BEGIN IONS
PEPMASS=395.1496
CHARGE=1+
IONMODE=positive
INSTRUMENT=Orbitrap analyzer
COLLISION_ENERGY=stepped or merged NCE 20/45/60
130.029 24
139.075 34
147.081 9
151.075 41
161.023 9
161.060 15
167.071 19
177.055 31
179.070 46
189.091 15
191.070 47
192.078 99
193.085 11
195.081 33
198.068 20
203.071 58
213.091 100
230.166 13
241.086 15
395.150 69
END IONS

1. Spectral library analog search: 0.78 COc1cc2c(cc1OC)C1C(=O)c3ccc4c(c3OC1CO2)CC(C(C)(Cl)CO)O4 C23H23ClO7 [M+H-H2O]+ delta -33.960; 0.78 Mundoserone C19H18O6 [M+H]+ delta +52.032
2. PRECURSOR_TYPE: [M+H]+
3. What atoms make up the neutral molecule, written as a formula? C23H22O6
4. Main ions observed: 213.091 C14H13O2+, 203.071 C12H11O3+, 192.078 C11H12O3+
5. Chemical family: Rotenoids
6. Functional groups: ketone; methoxy; benzene ring
7. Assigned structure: O1c2ccc3c(c2C=CC1(C)C)OC1COc2cc(OC)c(OC)cc2C1C3=O
8. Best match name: Deguelin
9. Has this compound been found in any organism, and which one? Tephrosia vogelii, Tephrosia strigosa and 20 more
